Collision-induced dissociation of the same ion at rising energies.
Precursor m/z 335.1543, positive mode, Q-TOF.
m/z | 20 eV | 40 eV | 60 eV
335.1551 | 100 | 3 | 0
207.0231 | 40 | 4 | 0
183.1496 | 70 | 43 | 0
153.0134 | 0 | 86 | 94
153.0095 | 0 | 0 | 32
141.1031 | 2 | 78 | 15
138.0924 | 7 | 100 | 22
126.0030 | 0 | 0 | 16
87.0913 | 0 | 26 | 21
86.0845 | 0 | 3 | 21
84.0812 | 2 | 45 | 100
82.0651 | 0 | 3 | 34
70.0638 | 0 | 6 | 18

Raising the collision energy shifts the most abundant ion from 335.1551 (C16H23N4O2S+) to 84.0812 (C5H10N+).
Determine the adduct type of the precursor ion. [M+H]+
What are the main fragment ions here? 207.0231 C9H7N2O2S+; 183.1496 C10H19N2O+; 153.0134 C6H5N2OS+; 141.1031 C7H13N2O+; 138.0924 C8H12NO+; 87.0913 C4H11N2+; 86.0845 C4H10N2+; 84.0812 C5H10N+
Best-fit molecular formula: C16H22N4O2S
Output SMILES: c1nc2sccc2c(=O)n1CCC(=O)N1CC(C)C(N(C)C)C1
